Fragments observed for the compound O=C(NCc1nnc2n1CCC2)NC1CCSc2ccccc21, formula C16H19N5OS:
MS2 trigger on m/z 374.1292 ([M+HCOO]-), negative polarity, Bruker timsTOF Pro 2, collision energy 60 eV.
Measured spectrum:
strong (>30%): 109.0121 [C6H5S-] 136.0249 [C4H2N5O-] 164.0516 164.0558 [C9H10NS-]
medium (5-30%): 134.0056 [C7H4NS-] 136.0207 164.0600
